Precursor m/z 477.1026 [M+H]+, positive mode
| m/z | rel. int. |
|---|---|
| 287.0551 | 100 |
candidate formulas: C22H20O12 (-0.3 ppm), C16H19ClF2N8O3S (-0.9 ppm), C22H16F4N4O2S (+4.9 ppm); 231 CHNOPSFCl formulas within 5 ppm
formula: C22H20O12
fragments: 287.0551 C15H11O6+
np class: Shikimates and Phenylpropanoids > Flavonoids > Flavones
smiles: COC(=O)C1OC(Oc2cc3oc(-c4ccc(O)cc4)cc(=O)c3c(O)c2O)C(O)C(O)C1O
name: Scutellarin methylester
reported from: Scoparia dulcis
instrument: Orbitrap ID-X
collision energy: NCE 30%
